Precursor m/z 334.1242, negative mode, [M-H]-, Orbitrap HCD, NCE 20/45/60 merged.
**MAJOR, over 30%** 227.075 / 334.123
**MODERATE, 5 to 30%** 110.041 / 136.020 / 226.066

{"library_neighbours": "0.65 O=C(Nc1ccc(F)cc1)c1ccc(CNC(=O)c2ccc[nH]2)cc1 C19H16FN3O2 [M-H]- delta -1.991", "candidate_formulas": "C13H19F6NO2 (-1.6 ppm), C16H18F5NO (+1.9 ppm), C21H18FNO2 (-2.0 ppm), C14H15F2N7O (+2.6 ppm), C10H20F3N3O6 (+3.2 ppm); 27 CHNOPSFCl formulas within 5 ppm", "formula": "C21H18FNO2", "precursor_ion": "C21H17FNO2-", "fragments": "227.075 C14H10FNO-, 136.020 C7H3FNO-, 110.041 C6H5FN-", "groups": "amide, benzene ring, aryl fluoride", "smiles": "Cc1cccc(OCc2ccc(C(=O)Nc3ccc(F)cc3)cc2)c1"}
